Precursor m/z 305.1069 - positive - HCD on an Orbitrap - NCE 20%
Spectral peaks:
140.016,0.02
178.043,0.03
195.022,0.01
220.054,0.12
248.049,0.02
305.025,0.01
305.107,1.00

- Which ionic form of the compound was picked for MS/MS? [M+H]+
- Monoisotopic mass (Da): 304.0994
- Which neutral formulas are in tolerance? C14H16N4O2S (+0.7 ppm), C11H17FN4O3S (-3.0 ppm), C12H23Cl2FO3 (-4.0 ppm), C8H19Cl2FN6O (+4.9 ppm); 25 CHNOPSFCl formulas within 5 ppm
- Which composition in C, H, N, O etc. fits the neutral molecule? C14H16N4O2S
- Proposed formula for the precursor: C14H17N4O2S+
- Assigned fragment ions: 220.054 C10H10N3OS+; 178.043 C8H8N3S+
- Which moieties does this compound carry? amide, morpholine, thiophene, pyrimidine
- Give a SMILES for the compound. C(=O)(NC1CC1)C1CN(c2ncnc3sccc23)CCO1
